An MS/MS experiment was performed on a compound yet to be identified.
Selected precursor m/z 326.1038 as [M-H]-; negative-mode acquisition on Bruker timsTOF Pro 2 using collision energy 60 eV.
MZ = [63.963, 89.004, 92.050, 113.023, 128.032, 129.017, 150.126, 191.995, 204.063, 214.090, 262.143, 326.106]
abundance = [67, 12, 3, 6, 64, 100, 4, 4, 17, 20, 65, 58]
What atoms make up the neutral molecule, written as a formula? C16H19F2NO2S. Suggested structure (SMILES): O=S(=O)(NC12CC3CC(CC(C3)C1)C2)c1ccc(F)c(F)c1.
